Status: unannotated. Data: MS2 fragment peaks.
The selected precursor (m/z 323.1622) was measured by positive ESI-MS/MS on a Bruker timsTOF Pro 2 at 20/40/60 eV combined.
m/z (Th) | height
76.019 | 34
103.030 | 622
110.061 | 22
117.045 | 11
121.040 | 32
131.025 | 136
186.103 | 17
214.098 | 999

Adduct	[M+H]+
Neutral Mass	322.1542
Precursor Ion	C17H19N6O+
Fragments	214.098 C12H12N3O+, 131.025 C7H3N2O+, 103.030 C6H3N2+
Formula	C17H18N6O
Rdbe	12
Groups	amide; nitrile; pyridine; pyrrolidine
Smiles	N#Cc1ccc(C(=O)N2CCCC2Cn2cc(C3CC3)nn2)nc1
